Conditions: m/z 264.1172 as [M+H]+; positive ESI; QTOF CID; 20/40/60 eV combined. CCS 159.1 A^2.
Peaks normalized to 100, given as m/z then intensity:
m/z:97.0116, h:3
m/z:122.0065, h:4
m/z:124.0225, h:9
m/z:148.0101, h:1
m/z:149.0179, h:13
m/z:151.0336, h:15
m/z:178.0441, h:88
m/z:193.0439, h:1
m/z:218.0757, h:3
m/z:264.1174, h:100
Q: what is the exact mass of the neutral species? 263.1092. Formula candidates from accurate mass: C13H17N3OS (+2.6 ppm), C10H15F6N (-3.6 ppm), C8H17F4N3S (+7.6 ppm); 18 CHNOPSFCl formulas within 10 ppm. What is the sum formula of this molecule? C13H17N3OS. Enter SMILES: CCOC1(C)CN(c2ncnc3scc(C)c23)C1.
